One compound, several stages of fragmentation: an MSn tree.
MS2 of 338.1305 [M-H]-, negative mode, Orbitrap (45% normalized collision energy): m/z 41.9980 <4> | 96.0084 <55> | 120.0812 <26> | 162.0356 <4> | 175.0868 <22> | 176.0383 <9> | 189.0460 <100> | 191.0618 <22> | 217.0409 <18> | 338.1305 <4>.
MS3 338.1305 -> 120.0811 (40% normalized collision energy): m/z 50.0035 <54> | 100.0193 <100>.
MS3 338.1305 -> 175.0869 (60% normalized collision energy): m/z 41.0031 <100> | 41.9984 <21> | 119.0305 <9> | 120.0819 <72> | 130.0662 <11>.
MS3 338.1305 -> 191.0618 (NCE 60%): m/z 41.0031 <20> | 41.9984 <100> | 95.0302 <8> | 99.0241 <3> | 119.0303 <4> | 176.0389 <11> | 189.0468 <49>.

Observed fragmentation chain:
C19H17FN3O2- -(C11H7FN2O2)-> C8H10N-
C19H17FN3O2- -(C9H6FNO)-> C10H11N2O-
1. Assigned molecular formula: C19H18FN3O2
2. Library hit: N-(2,5-DIMETHYLPHENYL)-2-[3-(4-FLUOROPHENYL)-5-OXO-2,5-DIHYDRO-1H-PYRAZOL-1-YL]ACETAMIDE
3. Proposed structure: Cc1ccc(C)c(NC(=O)Cn2[nH]c(-c3ccc(F)cc3)cc2=O)c1
